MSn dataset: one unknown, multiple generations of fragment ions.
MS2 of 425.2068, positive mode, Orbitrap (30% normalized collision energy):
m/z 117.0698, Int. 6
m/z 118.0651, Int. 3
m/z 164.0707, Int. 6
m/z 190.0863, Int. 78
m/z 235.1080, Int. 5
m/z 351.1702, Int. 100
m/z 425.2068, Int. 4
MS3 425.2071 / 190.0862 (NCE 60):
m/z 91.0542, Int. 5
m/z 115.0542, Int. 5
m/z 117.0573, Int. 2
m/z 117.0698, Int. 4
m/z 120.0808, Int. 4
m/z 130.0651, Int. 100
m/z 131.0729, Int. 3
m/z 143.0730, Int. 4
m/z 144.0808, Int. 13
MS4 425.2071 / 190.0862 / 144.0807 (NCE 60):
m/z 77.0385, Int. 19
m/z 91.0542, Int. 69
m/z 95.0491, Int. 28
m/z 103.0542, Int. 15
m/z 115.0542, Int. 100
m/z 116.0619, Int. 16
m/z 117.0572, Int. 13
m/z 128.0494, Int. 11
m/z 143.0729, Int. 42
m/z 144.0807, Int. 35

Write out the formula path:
C24H29N2O5+, minus C13H17NO3 gives C11H12NO2+, minus CH2O2 gives C10H10N+
1. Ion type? [M+H]+
2. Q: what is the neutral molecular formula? C24H28N2O5
3. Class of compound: Carboxylic acids and derivatives / Amino acids, peptides, and analogues
4. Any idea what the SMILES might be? CCOC(=O)C(CCc1ccccc1)NC1CCc2ccccc2N(CC(=O)O)C1=O
5. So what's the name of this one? benazepril
